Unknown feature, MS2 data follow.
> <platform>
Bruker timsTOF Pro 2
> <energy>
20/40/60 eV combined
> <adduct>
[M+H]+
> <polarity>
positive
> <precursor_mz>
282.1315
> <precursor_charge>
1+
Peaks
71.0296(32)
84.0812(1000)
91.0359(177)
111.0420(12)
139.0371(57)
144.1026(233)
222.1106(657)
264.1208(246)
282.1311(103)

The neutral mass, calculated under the [M+H]+ assumption, is 282.1315 - 1.0073 = 281.1242 Da.
Elemental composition C12H18F3NO3 (+1.2 ppm, RDBE 3), picked from 18 formulas within 10 ppm.
Fragment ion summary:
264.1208 C12H17F3NO2+, loss of water (H2O)
222.1106 C10H15F3NO+, loss of acetic acid (C2H4O2)
144.1026 C7H14NO2+, loss of C5H5F3O
91.0359 C4H5F2+, loss of C8H14FNO3
84.0812 C5H10N+, loss of C7H9F3O3; tetrahydropyridinium (piperidine type)
Observed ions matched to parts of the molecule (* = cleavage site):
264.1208 *C(=O)CC1CCCCN1C(=O)CC(C)C(F)(F)F
222.1106 *C1CCCCN1C(=O)CC(C)C(F)(F)F
144.1026 *N1CCCCC1CC(=O)O
84.0812 *C1CCCCN1*
Final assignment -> 2-[1-(4,4,4-trifluoro-3-methylbutanoyl)piperidin-2-yl]acetic acid, C12H18F3NO3, CC(CC(=O)N1CCCCC1CC(=O)O)C(F)(F)F
